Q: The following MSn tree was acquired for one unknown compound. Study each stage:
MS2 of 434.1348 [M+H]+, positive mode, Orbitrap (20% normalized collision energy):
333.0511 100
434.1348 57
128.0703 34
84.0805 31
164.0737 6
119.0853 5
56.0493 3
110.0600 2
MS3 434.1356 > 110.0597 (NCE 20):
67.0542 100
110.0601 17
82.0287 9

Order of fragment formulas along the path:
C18H23F3N3O4S+ -(C12H15F3N2O3S)-> C6H8NO+
formula	C18H22F3N3O4S
smiles	CCn1c(=O)c2c(C)c(C(=O)N3CCC(O)CC3)sc2n(CCC(F)(F)F)c1=O
